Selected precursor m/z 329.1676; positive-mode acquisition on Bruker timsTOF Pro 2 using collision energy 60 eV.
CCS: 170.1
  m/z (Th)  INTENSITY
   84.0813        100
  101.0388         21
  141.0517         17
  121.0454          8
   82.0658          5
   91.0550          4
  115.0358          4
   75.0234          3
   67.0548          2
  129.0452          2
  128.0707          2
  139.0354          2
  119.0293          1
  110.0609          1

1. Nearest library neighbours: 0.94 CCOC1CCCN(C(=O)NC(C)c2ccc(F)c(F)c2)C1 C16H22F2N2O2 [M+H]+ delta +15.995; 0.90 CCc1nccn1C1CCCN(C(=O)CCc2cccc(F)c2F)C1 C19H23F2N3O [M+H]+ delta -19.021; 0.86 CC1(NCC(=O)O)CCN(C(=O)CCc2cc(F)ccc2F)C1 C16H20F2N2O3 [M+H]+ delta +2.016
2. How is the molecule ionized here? [M+H]+
3. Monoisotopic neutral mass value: 328.1598
4. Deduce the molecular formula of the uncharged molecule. C16H22F2N2O3
5. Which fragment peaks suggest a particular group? 84.0813 = tetrahydropyridinium (piperidine type)
6. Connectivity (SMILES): CC(NC(=O)N1CCCC(OCCO)C1)c1cccc(F)c1F
